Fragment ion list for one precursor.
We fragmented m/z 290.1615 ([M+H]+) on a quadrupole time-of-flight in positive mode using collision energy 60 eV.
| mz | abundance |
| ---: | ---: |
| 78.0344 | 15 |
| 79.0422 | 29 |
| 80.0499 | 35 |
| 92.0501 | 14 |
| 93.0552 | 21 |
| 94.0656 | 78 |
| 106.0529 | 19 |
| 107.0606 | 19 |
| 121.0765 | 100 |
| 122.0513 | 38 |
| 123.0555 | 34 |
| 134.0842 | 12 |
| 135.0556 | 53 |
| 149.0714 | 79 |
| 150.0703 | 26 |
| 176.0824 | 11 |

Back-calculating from [M+H]+, 290.1615 - 1.0073 yields a neutral mass of 289.1542 Da.
12 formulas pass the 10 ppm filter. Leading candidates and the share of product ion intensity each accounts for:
C14H19N5O2 +1.2 ppm, 85%
C11H20FN5O3 -2.7 ppm, 64%
C9H20ClN9 +4.2 ppm, 70%
C12H24N3O3P -4.5 ppm, 64%
Result: C14H19N5O2 explains the most MS/MS signal at +1.2 ppm, RDBE 8.
Major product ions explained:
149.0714 C8H9N2O+, loss of C6H11N3O
135.0556 C7H7N2O+, loss of C7H13N3O
123.0555 C6H7N2O+, loss of C8H13N3O
121.0765 C7H9N2+, loss of C7H11N3O2
106.0529 C6H6N2+, loss of C8H14N3O2
80.0499 C5H6N+, loss of C9H14N4O2
79.0422 C5H5N+, loss of C9H15N4O2
Interpreted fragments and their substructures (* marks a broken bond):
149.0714 *C(=O)c1ccc(N(C)C)nc1
123.0555 *C(C)(C)c1noc(C)n1
121.0765 *c1ccc(N(C)C)nc1
80.0499 *c1ccc(*)nc1
Spectrum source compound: Cc1nc(C(C)(C)NC(=O)c2ccc(N(C)C)nc2)no1, C14H19N5O2.
